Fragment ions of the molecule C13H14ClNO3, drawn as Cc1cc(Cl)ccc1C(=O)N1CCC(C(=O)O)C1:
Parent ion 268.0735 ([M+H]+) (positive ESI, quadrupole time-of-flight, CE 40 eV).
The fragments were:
89.039: 6 [C7H5+] / 99.000: 3 / 125.016: 84 [C7H6Cl+] / 153.011: 100 [C8H6ClO+]
